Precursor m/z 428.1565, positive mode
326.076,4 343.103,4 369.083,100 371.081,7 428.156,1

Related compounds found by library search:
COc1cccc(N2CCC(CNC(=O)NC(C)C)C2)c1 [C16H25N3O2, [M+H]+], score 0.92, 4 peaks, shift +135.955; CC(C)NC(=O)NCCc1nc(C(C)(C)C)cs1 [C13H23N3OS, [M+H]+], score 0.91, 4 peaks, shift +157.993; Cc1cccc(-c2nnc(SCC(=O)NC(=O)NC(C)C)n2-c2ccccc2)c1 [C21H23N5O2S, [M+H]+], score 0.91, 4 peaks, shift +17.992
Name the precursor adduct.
[M+H]+
Which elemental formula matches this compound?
C21H22FN5O2S
Elemental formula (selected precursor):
C21H23FN5O2S+
From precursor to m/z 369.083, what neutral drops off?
C3H9N
In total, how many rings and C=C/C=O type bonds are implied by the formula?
13
Title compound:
1-(2-{[5-(2-fluorophenyl)-4-(4-methylphenyl)-4H-1,2,4-triazol-3-yl]sulfanyl}acetyl)-3-(propan-2-yl)urea
Translate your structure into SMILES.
Cc1ccc(-n2c(SCC(=O)NC(=O)NC(C)C)nnc2-c2ccccc2F)cc1
MS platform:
Bruker timsTOF Pro 2
CE:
20 eV
CCS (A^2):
206.0
